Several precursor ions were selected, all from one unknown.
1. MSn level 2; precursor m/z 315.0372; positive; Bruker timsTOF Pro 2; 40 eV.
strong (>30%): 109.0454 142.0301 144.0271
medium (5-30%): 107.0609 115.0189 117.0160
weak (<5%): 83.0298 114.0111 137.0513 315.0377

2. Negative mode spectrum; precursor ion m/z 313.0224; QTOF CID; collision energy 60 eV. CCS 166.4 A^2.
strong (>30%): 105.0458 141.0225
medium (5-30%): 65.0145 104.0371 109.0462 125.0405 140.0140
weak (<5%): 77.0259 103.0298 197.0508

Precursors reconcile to 314.0299 from 315.0372 as [M+H]+, 314.0297 from 313.0224 as [M-H]-.
{"formula": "C13H12ClFN2O2S", "fragments": "from the [M-H]- precursor, 141.0225 C6H6ClN2-; 109.0462 C7H6F-; 105.0458 C6H5N2-; 104.0371 C6H4N2-; 77.0259 C5H3N-", "smiles": "Cc1cc(S(=O)(=O)Nc2ccnc(C)c2Cl)ccc1F"}
